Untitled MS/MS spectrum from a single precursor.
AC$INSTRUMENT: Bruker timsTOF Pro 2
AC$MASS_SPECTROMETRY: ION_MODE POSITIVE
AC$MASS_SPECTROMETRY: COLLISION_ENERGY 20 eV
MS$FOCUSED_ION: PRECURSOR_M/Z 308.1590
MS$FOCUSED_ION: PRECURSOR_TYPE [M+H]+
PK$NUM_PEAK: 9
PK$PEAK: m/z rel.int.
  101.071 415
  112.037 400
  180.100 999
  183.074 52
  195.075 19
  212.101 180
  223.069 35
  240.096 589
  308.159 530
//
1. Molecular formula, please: C13H20F3N3O2
2. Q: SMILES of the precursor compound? C1CCC1CN(CC(=O)N1CCNC(=O)C1)CC(F)(F)F
